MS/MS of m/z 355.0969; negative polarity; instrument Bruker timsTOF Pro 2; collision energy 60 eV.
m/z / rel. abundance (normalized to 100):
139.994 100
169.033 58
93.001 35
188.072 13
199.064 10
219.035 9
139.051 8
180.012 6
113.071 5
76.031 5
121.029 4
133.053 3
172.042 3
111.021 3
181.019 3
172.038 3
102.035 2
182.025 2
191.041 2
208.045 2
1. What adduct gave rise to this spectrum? [M+HCOO]-
2. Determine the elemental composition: C14H18N2O4S
3. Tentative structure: CCS(=O)(=O)c1ccc(C(=O)N2CCCC2C(N)=O)cc1
